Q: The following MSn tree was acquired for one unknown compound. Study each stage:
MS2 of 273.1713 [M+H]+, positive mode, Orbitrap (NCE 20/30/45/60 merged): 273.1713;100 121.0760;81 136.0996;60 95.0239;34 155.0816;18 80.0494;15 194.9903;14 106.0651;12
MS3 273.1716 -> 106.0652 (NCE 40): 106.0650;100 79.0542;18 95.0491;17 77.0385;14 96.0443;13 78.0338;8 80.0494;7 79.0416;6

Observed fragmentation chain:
C15H21N4O+ -(C8H13N3O)-> C7H8N+
So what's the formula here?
C15H20N4O
Resolved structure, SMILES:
CC(c1ccncc1)N(C)C(=O)c1ccn(C(C)C)n1
